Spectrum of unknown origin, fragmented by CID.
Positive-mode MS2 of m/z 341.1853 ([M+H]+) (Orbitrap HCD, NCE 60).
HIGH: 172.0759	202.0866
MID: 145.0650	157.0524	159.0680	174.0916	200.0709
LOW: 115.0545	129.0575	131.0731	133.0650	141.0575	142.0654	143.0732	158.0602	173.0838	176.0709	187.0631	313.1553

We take [M+H]+, so the intact neutral weighs 341.1853 - 1.0073 = 340.1780 Da.
Accurate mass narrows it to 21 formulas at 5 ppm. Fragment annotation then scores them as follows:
C10H22F2N8O3 -0.8 ppm, 89%
C14H25N6O2P +1.1 ppm, 89%
C20H24N2O3 -2.0 ppm, 100%
C13H21FN8O2 +2.6 ppm, 89%
C20H24N2O3 is favoured by the fragmentation data (-2.0 ppm; RDBE 10).
Fragment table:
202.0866 C12H12NO2+, loss of C8H13NO
200.0709 C12H10NO2+, loss of C8H15NO
187.0631 C11H9NO2+, loss of C9H16NO
174.0916 C11H12NO+, loss of C9H13NO2
172.0759 C11H10NO+, loss of C9H15NO2
159.0680 C10H9NO+, loss of C10H16NO2
157.0524 C10H7NO+, loss of C10H18NO2
131.0731 C9H9N+, loss of C11H16NO3
For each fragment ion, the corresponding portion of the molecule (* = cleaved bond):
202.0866 *C(=O)c1cc2cc(OC)ccc2nc1C
200.0709 *C(=O)c1cc2cc(OC)ccc2nc1C
174.0916 *c1cc2cc(OC)ccc2nc1C
172.0759 *c1cc2cc(OC)ccc2nc1C
Assigned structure COc1ccc2nc(C)c(C(=O)N3CCOCC4(CCC4)C3)cc2c1; molecular formula C20H24N2O3.
